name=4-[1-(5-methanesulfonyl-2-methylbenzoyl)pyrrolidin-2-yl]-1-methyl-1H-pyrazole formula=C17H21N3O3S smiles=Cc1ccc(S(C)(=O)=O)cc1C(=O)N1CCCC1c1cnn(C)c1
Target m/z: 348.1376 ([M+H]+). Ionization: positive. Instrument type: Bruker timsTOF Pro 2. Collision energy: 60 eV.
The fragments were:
197.027 : 23.8% C9H9O3S+; 169.032 : 28.4% C8H9O2S+; 107.049 : 100.0%; 95.061 : 6.1% C5H7N2+; 90.047 : 15.9% C7H6+; 89.039 : 7.6% C7H5+; 79.054 : 6.8%; 77.039 : 16.0% C6H5+
